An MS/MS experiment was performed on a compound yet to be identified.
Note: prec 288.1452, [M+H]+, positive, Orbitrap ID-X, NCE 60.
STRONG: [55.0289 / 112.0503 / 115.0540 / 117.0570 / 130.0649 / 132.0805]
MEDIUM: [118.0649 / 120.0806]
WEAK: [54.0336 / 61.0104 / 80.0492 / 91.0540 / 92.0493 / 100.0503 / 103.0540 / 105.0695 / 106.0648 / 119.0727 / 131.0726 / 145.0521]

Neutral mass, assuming [M+H]+: 288.1452 - 1.0073 = 287.1379 Da.
Even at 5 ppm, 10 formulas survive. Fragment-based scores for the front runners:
C14H17N5O2 -1.0 ppm, 100%
C9H18ClN9 +1.9 ppm, 49%
C9H17F4N5O +3.5 ppm, 29%
C9H20F3N5S -4.3 ppm, 29%
With C14H17N5O2, the peak at m/z 112.0503 becomes C4H6N3O+; with C9H18ClN9 it stays unassigned.
Formula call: C14H17N5O2 | -1.0 ppm | RDBE 9
Which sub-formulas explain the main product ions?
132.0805 C9H10N+, loss of C5H8N4O2
130.0649 C9H8N+, loss of C5H10N4O2
117.0570 C8H7N+, loss of C6H11N4O2
115.0540 C9H7+, loss of C5H11N5O2
112.0503 C4H6N3O+, loss of C10H12N2O
Structural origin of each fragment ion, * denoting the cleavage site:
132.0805 *CCCC(*)c1cccnc1
130.0649 *CCCC(*)c1cccnc1
117.0570 *CCC(*)c1cccnc1
112.0503 *Cn1ncn(C)c1=O
Pretty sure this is Cn1cnn(CC(=O)N2CCCC2c2cccnc2)c1=O - formula checks out as C14H17N5O2.
